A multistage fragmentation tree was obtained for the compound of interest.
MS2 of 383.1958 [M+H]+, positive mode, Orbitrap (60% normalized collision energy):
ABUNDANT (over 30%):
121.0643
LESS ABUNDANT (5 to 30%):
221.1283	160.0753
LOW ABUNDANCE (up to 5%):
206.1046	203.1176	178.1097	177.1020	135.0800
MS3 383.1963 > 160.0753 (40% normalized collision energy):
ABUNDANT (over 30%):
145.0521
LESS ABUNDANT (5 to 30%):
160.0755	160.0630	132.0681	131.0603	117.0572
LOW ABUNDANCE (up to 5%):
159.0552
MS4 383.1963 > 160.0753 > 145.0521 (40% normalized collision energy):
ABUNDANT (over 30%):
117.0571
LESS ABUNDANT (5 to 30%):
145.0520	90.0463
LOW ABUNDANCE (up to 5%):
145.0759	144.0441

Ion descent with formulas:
C22H27N2O4+ -(C12H17NO3)-> C10H10NO+ -(CH3)-> C9H7NO+
Deduce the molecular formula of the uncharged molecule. C22H26N2O4. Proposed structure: COc1ccc(CCC(=O)Nc2ccc(OC)c(N3CCCCC3=O)c2)cc1.
